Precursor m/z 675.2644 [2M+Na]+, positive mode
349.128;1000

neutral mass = 326.1379
formula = C17H18N4O3
precursor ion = C34H36N8NaO6+
fragments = 349.128 C17H18N4NaO3+
instrument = Bruker timsTOF Pro 2
collision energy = stepped 20/40/60 eV
ccs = 249.2
